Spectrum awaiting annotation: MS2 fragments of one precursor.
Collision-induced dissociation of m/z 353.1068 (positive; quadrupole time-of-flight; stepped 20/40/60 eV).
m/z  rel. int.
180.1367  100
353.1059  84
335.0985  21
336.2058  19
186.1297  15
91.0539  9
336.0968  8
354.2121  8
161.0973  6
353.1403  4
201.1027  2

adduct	[M+Na]+
neutral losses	H2O (water) to 335.0985
formula	C13H22N4O2S2
smiles	CSc1nsc(NC(=O)N(C)CC2(O)CCCCCC2)n1
